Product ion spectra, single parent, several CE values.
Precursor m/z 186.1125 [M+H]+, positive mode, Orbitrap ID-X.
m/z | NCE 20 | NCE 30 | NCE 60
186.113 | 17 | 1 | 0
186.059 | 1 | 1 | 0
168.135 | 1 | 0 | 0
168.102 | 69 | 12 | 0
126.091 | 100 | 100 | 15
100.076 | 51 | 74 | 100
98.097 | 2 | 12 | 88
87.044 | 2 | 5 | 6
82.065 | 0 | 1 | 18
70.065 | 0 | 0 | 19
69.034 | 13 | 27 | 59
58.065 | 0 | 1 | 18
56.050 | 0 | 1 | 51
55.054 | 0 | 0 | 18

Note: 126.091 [C7H12NO+] is the top peak at low CE, replaced by 100.076 [C5H10NO+] once the energy is high.
Fragments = 168.102 C9H14NO2+; 126.091 C7H12NO+; 100.076 C5H10NO+; 98.097 C6H12N+; 82.065 C5H8N+; 70.065 C4H8N+; 69.034 C4H5O+; 58.065 C3H8N+
Formula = C9H15NO3
Smiles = CC(CC(=O)O)N1CCCCC1=O
Name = 3-(2-oxopiperidin-1-yl)butanoic acid
